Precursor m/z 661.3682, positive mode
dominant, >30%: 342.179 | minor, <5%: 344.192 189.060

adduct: [2M+Na]+
formula: C17H25N3O3
fragments: 342.179 C17H25N3NaO3+
instrument: Bruker timsTOF Pro 2
collision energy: 40 eV
ccs: 253.7
